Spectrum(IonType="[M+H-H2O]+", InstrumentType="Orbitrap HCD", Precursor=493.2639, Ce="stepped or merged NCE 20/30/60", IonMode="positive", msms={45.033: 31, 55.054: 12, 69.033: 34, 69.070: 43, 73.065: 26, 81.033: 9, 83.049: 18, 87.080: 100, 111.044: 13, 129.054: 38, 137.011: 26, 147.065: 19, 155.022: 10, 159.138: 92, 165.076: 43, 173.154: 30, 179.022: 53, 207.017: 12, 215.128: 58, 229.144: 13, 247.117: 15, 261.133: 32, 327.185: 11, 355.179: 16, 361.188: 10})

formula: C23H42O12
groups: ester; alcohol
smiles: CCC(C)C(O)C(=O)OC(C(=O)OC(C(=O)OCC(O)C(O)C(O)C(O)CO)C(C)CC)C(C)C
